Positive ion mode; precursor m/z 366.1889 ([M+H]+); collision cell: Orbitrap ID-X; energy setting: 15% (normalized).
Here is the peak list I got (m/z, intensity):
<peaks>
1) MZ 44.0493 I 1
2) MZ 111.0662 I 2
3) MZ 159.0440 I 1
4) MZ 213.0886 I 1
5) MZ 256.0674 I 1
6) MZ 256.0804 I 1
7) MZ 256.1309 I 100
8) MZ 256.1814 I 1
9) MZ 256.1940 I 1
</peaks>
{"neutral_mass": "365.1827", "formula": "C18H22F3N5", "fragments": "256.1309 C14H17F3N+", "groups": "secondary amine; benzene ring; trifluoromethyl", "smiles": "CC(NC1CCCC1c1cccc(C(F)(F)F)c1)c1nnnn1C1CC1"}
